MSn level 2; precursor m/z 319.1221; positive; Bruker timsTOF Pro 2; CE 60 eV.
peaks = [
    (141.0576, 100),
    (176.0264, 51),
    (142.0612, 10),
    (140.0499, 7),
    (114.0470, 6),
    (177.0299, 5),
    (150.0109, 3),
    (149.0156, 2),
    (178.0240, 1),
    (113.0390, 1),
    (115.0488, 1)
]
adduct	[M+H]+
neutral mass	318.1135
precursor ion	C17H20ClN2O2+
fragments	176.0264 C10H7ClN+, 141.0576 C10H7N+, 140.0499 C10H6N+
formula	C17H19ClN2O2
rdbe	9
groups	ester, methoxy, tertiary amine, benzene ring, pyridine, pyrrolidine, aryl chloride
smiles	c1ccnc2c(CN3CC(C)C(C(=O)OC)C3)ccc(Cl)c12
name	rac-methyl (3R,4R)-1-[(5-chloroquinolin-8-yl)methyl]-4-methylpyrrolidine-3-carboxylate
